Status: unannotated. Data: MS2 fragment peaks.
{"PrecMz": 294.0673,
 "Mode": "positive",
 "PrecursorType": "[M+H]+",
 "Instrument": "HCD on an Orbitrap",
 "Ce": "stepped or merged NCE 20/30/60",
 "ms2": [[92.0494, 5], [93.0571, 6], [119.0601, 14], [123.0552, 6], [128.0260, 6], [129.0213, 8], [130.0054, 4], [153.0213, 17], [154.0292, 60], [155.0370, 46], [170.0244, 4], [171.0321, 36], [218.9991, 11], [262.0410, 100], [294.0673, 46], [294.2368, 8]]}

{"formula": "C10H16ClN3O3S", "smiles": "CCNc1ncc(S(=O)(=O)NCCOC)cc1Cl"}
